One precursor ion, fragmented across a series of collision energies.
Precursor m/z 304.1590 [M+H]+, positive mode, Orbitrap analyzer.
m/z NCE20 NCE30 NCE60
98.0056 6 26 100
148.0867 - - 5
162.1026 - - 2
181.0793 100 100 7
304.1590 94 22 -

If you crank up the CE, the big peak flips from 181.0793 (C9H13N2S+) to 98.0056 (C4H4NS+).
Annotate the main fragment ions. 181.0793 C9H13N2S+, 98.0056 C4H4NS+
Molecular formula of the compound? C15H21N5S
Proper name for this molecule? N,5-dimethyl-N-{1-[(1,3-thiazol-5-yl)methyl]piperidin-3-yl}pyrimidin-2-amine
What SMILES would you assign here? Cc1cnc(N(C)C2CCCN(Cc3cncs3)C2)nc1
